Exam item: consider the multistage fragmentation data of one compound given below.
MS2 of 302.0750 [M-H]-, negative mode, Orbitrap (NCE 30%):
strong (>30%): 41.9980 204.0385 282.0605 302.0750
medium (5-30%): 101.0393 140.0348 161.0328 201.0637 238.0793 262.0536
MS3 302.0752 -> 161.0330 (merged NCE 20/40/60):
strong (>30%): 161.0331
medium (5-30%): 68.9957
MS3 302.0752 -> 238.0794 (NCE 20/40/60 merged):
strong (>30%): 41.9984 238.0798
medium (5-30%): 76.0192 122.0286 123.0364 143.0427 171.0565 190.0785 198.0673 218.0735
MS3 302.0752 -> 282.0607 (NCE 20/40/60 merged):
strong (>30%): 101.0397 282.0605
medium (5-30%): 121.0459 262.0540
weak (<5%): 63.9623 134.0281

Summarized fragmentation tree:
C12H11F3N3O3- -(C6H7NO3)-> C6H4F3N2-
C12H11F3N3O3- -(CHFO2)-> C11H10F2N3O-
Formula: C12H12F3N3O3
Smiles: Cc1cc(C(F)(F)F)nc(C(=O)NCC2(C(=O)O)CC2)n1
